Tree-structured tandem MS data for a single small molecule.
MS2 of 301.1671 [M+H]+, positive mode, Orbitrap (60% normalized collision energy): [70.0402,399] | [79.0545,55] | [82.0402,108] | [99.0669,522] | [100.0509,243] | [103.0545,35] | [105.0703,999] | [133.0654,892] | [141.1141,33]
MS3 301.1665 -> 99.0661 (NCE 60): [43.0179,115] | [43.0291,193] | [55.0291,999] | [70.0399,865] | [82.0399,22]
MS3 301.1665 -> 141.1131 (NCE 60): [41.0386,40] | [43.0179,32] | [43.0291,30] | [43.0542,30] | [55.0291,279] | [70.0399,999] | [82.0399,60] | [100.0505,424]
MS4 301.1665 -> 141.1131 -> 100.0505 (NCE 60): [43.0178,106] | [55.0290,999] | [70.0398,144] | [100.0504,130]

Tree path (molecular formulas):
C16H21N4O2+ -(C13H14O2)-> C3H7N4+
C16H21N4O2+ -(C10H8O2)-> C6H13N4+
What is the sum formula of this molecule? C16H20N4O2. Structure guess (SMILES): n1ncn(C(C)C)c1CNC(=O)C1CCOc2ccccc21. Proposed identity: N-{[4-(propan-2-yl)-4H-1,2,4-triazol-3-yl]methyl}-3,4-dihydro-2H-1-benzopyran-4-carboxamide.
